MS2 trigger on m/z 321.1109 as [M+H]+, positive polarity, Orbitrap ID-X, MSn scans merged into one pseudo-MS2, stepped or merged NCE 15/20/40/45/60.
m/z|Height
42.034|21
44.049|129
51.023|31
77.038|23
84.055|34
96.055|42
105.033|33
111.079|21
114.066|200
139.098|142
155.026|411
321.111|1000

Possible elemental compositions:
C12H21Cl2F3N2 (+0.7 ppm), C15H17ClN4O2 (-1.2 ppm), C13H21O7P (+3.5 ppm), C12H18ClFN4O3 (-4.8 ppm); 36 CHNOPSFCl formulas within 5 ppm
Predicted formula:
C15H17ClN4O2
Degree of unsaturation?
9
Give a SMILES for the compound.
COc1ccc(CC(=O)N2CCn3c(C)nnc3C2)cc1Cl
What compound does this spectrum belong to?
2-(3-CHLORO-4-METHOXYPHENYL)-1-{3-METHYL-5H,6H,7H,8H-[1,2,4]TRIAZOLO[4,3-A]PYRAZIN-7-YL}ETHAN-1-ONE
